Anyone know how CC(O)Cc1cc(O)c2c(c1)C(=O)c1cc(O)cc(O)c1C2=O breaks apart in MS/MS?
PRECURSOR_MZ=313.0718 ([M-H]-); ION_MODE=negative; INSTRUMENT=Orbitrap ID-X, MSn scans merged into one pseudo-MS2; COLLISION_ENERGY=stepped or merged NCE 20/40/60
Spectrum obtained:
big peaks, over 30%: 240.0419 [C14H8O4-] 268.0364 [C15H8O5-]. mid-size peaks, 5 to 30%: 195.0447 [C13H7O2-] 211.0395 [C13H7O3-] 224.0472 [C14H8O3-] 239.0342 [C14H7O4-] 269.0444 [C15H9O5-] 313.0701 [C17H13O6-].
